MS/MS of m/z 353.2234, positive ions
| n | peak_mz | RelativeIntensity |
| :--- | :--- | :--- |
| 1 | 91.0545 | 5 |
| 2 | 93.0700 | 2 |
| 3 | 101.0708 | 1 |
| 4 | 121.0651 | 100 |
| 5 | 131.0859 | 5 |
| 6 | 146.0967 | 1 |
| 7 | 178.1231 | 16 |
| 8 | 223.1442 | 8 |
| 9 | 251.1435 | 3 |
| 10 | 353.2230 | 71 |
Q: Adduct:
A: [M+H]+
Q: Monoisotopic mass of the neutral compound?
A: 352.2151
Q: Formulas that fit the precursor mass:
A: C19H29FN2O3 (-0.3 ppm), C20H33O3P (-1.7 ppm), C22H28N2O2 (+3.0 ppm), C15H33N2O5P (+9.7 ppm); 31 CHNOPSFCl formulas within 10 ppm
Q: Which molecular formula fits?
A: C22H28N2O2
Q: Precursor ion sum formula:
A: C22H29N2O2+
Q: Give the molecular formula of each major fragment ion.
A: 223.1442 C12H19N2O2+, 178.1231 C11H16NO+, 131.0859 C10H11+, 121.0651 C8H9O+, 91.0545 C7H7+
Q: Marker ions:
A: 91.0545 = benzyl/tropylium
Q: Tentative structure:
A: COc1ccccc1CN(C)C(C)C(=O)NC1CCCc2ccccc21
Q: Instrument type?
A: Bruker timsTOF Pro 2
Q: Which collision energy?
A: 20 eV
Q: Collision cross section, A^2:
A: 190.0
